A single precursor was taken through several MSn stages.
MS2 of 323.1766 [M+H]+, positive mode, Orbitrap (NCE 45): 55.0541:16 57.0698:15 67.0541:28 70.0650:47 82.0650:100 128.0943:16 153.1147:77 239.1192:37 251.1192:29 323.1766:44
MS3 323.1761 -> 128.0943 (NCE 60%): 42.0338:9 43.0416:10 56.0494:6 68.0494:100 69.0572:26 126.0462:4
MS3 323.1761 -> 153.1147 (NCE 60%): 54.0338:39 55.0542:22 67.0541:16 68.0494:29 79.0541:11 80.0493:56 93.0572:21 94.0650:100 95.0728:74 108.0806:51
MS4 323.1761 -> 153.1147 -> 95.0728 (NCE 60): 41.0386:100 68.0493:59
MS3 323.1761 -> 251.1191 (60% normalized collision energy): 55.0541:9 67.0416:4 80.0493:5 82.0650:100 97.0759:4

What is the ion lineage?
C17H24FN2O3+ -(C11H12FO2)-> C6H12N2O+
C17H24FN2O3+ -(C8H9FNO2)-> C9H15NO+ -(C3H6O)-> C6H9N+
C17H24FN2O3+ -(C4H8O)-> C13H16FN2O2+
Question: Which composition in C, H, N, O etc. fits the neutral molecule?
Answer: C17H23FN2O3
Question: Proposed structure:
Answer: O=C(COc1ccc(F)cc1)NC1CCN(C2CCOCC2)C1
